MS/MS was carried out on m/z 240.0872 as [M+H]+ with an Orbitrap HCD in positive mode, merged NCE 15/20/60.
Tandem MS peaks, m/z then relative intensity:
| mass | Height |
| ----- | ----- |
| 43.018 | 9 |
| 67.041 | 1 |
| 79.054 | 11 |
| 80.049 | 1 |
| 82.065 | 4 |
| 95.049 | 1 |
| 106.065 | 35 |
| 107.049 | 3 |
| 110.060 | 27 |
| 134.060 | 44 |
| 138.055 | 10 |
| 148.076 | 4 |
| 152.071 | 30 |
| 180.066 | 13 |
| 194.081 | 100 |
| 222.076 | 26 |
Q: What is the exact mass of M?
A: 239.0794
Q: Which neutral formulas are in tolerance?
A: C7H9F4N5 (+2.2 ppm), C11H13NO5 (+2.3 ppm), C8H14FNO6 (-2.5 ppm); 6 CHNOPSFCl formulas within 5 ppm
Q: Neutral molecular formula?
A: C11H13NO5
Q: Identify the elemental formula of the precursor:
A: C11H14NO5+
Q: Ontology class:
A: Carbonyl compounds
Q: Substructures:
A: carboxylic acid; ketone
Q: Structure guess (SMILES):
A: CC(=O)c1[nH]cc(CCC(=O)O)c1CC(=O)O
